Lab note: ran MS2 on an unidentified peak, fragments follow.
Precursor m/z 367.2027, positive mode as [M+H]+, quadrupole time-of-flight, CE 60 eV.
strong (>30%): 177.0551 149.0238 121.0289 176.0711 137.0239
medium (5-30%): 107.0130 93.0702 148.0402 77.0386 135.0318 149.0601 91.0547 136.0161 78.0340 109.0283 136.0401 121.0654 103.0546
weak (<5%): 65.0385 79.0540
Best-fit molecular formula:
C22H26N2O3
What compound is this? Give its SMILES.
O=C(c1ccc2c(c1)OCCCO2)N(CC1CCCCC1)c1ccccn1
